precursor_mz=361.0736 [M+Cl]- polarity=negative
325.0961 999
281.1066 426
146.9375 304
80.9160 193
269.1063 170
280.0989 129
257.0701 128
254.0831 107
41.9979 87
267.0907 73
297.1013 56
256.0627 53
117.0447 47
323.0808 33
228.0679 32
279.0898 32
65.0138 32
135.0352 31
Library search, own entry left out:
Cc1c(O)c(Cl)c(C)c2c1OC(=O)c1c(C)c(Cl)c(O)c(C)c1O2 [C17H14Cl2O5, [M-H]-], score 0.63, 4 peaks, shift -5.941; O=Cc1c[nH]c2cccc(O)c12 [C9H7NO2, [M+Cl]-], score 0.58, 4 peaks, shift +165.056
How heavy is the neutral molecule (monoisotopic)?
326.1055
Give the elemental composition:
C21H14N2O2
Label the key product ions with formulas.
325.0961 C21H13N2O2-, 297.1013 C20H13N2O-, 281.1066 C20H13N2-, 280.0989 C20H12N2-
Neutral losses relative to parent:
ClH (hydrogen chloride) to 325.0961
Rings/DBs:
16
Propose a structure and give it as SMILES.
N#Cc1c[nH]c2ccc(-c3ccc(-c4c(O)cccc4O)cc3)cc12
Instrument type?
Orbitrap ID-X
CE:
NCE 60%
